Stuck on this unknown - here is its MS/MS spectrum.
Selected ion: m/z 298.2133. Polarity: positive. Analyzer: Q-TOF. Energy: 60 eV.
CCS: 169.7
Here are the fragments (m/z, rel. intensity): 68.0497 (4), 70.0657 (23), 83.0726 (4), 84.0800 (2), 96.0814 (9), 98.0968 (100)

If [M+H]+ is correct, the neutral compound is 298.2133 - 1.0073 = 297.2060 Da.
Mass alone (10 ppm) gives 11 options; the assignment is C15H27N3O3, error +2.6 ppm, RDBE 4.
So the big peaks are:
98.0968 C6H12N+, loss of C9H16N2O3
96.0814 C6H10N+, loss of C9H18N2O3
83.0726 C5H9N+, loss of C10H19N2O3
70.0657 C4H8N+, loss of C11H20N2O3
68.0497 C4H6N+, loss of C11H22N2O3
Substructure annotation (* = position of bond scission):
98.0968 *CN(CC)C1CC1
96.0814 *CN(CC)C1CC1
83.0726 *N(CC)C1CC1
Identified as 2-(1-{2-[cyclopropyl(ethyl)amino]acetyl}-3-hydroxypiperidin-3-yl)-N-methylacetamide (C15H27N3O3); SMILES: CCN(CC(=O)N1CCCC(O)(CC(=O)NC)C1)C1CC1
